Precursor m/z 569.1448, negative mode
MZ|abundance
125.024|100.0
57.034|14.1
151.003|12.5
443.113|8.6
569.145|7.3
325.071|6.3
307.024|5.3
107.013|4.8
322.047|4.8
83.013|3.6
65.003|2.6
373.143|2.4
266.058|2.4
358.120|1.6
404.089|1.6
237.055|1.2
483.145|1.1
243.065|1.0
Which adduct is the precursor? [M-H]-. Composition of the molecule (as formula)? C32H26O10. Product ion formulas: 443.113 C26H19O7-, 325.071 C18H13O6-, 322.047 C18H10O6-, 307.024 C17H7O6-, 151.003 C7H3O4-, 125.024 C6H5O3-, 107.013 C6H3O2-, 57.034 C3H5O-. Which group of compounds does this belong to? Phenylpropanoids and polyketides > Flavonoids > Biflavonoids and polyflavonoids. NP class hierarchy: Shikimates and Phenylpropanoids / Flavonoids / Flavanones. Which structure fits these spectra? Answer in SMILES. COc1ccc(C2Oc3cc(O)cc(O)c3C(=O)C2C2C(=O)c3c(O)cc(O)cc3OC2c2ccc(OC)cc2)cc1. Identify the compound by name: (-)-CHAMAEJASMENIN B. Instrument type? Orbitrap ID-X. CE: stepped or merged NCE 20/30/60.
